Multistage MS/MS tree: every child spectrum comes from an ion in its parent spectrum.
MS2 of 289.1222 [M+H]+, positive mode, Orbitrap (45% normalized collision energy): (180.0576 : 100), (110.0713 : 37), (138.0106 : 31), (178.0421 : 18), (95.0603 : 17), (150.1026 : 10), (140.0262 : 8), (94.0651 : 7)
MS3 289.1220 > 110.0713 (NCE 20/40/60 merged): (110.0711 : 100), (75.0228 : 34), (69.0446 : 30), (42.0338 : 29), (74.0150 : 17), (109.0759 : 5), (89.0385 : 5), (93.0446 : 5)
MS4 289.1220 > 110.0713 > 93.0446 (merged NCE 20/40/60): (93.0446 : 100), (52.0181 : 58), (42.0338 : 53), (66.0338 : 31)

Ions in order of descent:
C15H18ClN4+ -(C10H10ClN)-> C5H8N3+ -(H3N)-> C5H5N2+
FORMULA: C15H17ClN4
SMILES: Cc1nccc(NC2CCN(c3ccc(Cl)cc3)C2)n1
